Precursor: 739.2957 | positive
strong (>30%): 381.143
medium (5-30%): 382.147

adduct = [2M+Na]+
neutral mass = 358.1529
formula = C19H22N2O5
rdbe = 10
instrument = Bruker timsTOF Pro 2
collision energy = 20 eV
ccs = 245.9
